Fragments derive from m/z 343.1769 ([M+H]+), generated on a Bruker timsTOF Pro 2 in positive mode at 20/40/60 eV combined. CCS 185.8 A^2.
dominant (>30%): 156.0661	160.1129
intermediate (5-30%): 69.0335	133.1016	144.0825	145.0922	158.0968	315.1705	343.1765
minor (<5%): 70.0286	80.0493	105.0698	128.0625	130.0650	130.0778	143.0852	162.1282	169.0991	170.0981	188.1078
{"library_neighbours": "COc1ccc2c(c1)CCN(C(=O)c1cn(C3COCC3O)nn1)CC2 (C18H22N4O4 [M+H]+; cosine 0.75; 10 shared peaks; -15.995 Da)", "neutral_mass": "342.1692", "formula": "C18H22N4O3", "fragments": "160.1129 C11H14N+; 158.0968 C11H12N+; 144.0825 C10H10N+; 133.1016 C10H13+; 69.0335 C4H5O+", "rdbe": "10", "smiles": "Cc1cc(C)c2c(c1)CN(C(=O)c1cn(C3COCC3O)nn1)CC2"}
